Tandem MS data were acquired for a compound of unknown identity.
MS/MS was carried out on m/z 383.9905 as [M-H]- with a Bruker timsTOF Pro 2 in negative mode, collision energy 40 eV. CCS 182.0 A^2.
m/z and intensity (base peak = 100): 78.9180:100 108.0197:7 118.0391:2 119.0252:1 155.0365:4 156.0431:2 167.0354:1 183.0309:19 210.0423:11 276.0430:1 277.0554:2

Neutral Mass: 384.9975
Fragments: 210.0423 C10H4N5O-, 183.0309 C9H3N4O-, 78.9180 Br-
Formula: C16H9BrFN5O
Rdbe: 14
Groups: amide; nitrile; benzene ring; pyridine; pyrazole; aryl fluoride; aryl bromide
Smiles: N#Cc1cccnc1-n1cc(NC(=O)c2ccc(F)cc2Br)cn1
